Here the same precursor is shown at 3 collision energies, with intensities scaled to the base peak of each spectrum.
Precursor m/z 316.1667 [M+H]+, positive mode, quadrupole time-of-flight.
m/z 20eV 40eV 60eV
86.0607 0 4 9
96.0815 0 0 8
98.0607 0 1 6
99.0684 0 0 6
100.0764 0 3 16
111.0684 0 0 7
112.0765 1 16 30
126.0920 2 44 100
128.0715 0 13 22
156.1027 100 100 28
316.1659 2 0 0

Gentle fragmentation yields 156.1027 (C8H14NO2+) as the main ion, while stronger fragmentation makes 126.0920 (C7H12NO+) the main ion.
{"formula": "C17H21N3O3", "smiles": "Cc1ccc(-c2noc(CN3CCOC4COCCC43)n2)cc1"}
